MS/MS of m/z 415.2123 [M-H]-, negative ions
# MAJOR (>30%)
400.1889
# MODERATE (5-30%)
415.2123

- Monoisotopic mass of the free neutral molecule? 416.2212
- Which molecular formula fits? C25H28N4O2
- Structure, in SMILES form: C1CN(c2cc(NC(=O)c3ccc(-c4ccncc4)c(C)c3)ccc2OC)CCN1C
- Instrument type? Orbitrap ID-X
- Which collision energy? NCE 30
